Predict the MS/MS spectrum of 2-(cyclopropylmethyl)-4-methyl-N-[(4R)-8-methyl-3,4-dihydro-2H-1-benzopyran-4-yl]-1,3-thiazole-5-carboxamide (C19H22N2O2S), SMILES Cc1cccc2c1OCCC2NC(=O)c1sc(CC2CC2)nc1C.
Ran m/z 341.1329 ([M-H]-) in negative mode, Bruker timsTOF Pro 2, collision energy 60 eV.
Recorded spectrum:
large (>30%):
107.049 [C7H7O-] 70.996
medium (5-30%):
185.007 134.061 [C8H8NO-] 132.045 [C8H6NO-]
small (<5%):
174.015
CCS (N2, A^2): 192.4
